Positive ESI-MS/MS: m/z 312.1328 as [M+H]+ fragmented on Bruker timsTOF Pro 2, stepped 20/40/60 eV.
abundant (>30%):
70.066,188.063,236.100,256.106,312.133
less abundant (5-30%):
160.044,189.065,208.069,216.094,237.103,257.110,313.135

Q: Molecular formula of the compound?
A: C15H16F3N3O
Q: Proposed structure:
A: CCC(=O)N1CCC(Nc2cc(C#N)ccc2C(F)(F)F)C1
Q: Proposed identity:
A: 3-[(1-propanoylpyrrolidin-3-yl)amino]-4-(trifluoromethyl)benzonitrile
